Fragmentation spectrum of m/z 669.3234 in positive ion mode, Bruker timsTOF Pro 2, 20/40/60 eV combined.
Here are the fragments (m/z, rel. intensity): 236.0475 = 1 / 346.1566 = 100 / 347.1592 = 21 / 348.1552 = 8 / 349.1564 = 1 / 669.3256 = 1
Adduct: [2M+Na]+
Formula: C16H25N3O2S
Precursor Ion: C32H50N6NaO4S2+
Name: 3-(carbamoylamino)-N-(1,4-dimethylcyclohexyl)-3-(thiophen-2-yl)propanamide
Smiles: CC1CCC(C)(NC(=O)CC(NC(N)=O)c2cccs2)CC1
